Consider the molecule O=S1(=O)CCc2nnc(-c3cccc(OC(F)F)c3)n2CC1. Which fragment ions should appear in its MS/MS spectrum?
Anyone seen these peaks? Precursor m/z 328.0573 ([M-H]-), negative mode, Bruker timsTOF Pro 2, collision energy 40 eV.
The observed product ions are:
mz,intensity,formula
63.9631,14,O2S-
90.9864,71,C2H3O2S-
140.0508,11,
168.0563,11,C10H6N3-
216.0588,35,
234.0484,6,C11H6F2N3O-
236.0647,100,C11H8F2N3O-
238.0804,8,C11H10F2N3O-
Collision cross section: 171.4
